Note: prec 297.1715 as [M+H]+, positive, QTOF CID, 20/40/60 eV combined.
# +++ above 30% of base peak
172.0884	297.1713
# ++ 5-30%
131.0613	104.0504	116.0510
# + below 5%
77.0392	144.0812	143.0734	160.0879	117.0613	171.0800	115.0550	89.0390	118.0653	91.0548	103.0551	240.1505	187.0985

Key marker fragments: 77.0392 = phenyl
Formula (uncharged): C17H20N4O
Substructures: amide, benzene ring
Can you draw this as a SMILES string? Cc1nc(-c2cccc(CNC(=O)C3CC3C3CC3)c2)n[nH]1
